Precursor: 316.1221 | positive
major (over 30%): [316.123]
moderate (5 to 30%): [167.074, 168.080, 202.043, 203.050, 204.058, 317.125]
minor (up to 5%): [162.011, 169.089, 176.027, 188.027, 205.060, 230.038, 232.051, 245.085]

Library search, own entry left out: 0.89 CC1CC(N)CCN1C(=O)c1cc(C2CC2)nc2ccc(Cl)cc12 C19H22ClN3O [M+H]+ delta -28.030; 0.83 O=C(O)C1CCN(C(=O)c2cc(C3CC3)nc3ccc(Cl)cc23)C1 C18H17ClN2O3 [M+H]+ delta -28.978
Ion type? [M+H]+
Formulas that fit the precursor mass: C13H19FN3O3P (+0.1 ppm), C14H21NO5S (+2.5 ppm), C17H18ClN3O (+3.1 ppm), C12H23F2NO2S2 (+3.2 ppm), C10H15ClFN9 (+8.0 ppm); 41 CHNOPSFCl formulas within 10 ppm
State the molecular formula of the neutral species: C17H18ClN3O
Can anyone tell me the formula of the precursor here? C17H19ClN3O+
Inferred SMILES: NC1CCN(C(=O)c2cc(C3CC3)nc3ccc(Cl)cc23)C1
MS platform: Bruker timsTOF Pro 2
Which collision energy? 20/40/60 eV combined
Collision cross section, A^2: 177.2
